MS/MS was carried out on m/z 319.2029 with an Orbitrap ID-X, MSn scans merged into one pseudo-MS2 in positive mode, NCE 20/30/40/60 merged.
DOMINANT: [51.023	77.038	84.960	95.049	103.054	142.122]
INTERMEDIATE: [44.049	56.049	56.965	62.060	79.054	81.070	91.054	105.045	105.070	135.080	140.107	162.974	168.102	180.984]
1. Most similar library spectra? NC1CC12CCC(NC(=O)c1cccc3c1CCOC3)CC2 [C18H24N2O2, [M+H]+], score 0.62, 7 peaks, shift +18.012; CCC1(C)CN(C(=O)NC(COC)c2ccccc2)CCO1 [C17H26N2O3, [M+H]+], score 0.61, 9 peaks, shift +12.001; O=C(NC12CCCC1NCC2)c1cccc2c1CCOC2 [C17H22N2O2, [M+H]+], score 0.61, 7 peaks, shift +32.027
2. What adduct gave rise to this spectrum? [M+H]+
3. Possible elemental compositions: C15H27FN2O4 (+0.4 ppm), C18H26N2O3 (+4.0 ppm), C18H26F4 (-4.5 ppm), C16H28F2N2S (+4.7 ppm); 8 CHNOPSFCl formulas within 5 ppm
4. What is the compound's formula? C18H26N2O3
5. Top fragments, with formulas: 142.122 C8H16NO+; 103.054 C8H7+; 51.023 C4H3+
6. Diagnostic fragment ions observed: 91.054 = benzyl/tropylium; 77.038 = phenyl
7. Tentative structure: O1CCN(C(=O)NC(COC)c2ccccc2)CC2(CCC2)C1
